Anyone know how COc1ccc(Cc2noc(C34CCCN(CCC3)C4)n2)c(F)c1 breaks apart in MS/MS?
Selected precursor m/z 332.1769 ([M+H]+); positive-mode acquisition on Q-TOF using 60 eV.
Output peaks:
[
83.0292: 2.7 (C5H4F+)
91.0547: 12.2 (C7H7+)
95.0296: 5.3 (C6H4F+)
96.0373: 14.5 (C6H5F+)
96.0815: 4.9 (C6H10N+)
109.0452: 17.3 (C7H6F+)
110.0967: 3.2 (C7H12N+)
124.0322: 2.4
124.1125: 6.1 (C8H14N+)
139.0558: 100.0 (C8H8FO+)
]
CCS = 188.5
